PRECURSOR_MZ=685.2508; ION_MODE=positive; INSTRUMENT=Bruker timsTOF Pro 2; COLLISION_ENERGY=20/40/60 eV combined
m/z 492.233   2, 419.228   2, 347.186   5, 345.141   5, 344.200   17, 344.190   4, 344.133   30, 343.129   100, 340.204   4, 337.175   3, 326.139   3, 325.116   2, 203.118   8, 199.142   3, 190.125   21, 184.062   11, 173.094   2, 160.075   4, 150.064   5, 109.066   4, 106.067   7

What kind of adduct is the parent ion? [2M+H]+. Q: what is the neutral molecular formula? C18H18N2O5. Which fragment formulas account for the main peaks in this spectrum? 343.129 C18H19N2O5+, 203.118 C12H15N2O+, 184.062 C8H10NO4+, 160.075 C10H10NO+, 106.067 C7H8N+. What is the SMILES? CCN(C(=O)c1ccc(C(=O)O)o1)C1CCN(c2ccccc2)C1=O. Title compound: 5-[ethyl(2-oxo-1-phenylpyrrolidin-3-yl)carbamoyl]furan-2-carboxylic acid.
